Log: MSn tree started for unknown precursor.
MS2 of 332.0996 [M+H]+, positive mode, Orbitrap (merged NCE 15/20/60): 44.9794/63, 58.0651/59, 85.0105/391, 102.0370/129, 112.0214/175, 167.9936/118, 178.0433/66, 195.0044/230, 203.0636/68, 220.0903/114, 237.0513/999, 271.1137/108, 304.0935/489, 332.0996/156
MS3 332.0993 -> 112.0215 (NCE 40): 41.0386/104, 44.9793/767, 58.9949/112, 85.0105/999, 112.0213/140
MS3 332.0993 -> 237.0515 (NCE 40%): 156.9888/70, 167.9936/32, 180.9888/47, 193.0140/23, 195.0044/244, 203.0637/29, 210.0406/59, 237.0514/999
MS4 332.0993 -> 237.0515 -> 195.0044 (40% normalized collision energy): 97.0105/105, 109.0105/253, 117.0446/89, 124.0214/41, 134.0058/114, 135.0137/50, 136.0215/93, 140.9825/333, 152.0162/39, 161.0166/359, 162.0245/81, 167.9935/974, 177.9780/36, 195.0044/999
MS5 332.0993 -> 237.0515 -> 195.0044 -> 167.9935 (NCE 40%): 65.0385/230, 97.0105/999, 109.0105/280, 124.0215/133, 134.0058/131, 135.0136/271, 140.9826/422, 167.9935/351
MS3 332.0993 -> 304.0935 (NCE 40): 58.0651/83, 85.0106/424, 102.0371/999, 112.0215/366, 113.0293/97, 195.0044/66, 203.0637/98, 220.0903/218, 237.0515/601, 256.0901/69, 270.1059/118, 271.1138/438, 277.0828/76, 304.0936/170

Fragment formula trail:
C15H18N5S2+ -(N2)-> C15H18N3S2+
Q: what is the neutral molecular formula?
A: C15H17N5S2
Q: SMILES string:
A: Cc1nnsc1CNc1ncnc2sc3c(c12)CCC(C)C3
